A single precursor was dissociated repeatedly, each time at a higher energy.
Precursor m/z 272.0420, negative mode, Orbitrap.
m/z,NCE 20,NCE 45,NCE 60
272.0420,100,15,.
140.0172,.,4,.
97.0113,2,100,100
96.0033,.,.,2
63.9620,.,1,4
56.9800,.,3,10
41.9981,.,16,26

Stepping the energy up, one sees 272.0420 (C11H14NO3S2-) lose its lead to 97.0113 (C5H5S-).
Which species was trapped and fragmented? [M-H]-. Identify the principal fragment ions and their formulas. 97.0113 C5H5S-; 56.9800 C2HS-; 41.9981 CNO-. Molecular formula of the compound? C11H15NO3S2. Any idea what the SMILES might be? CCC1(S(=O)(=O)NC(=O)c2ccc(C)s2)CC1.
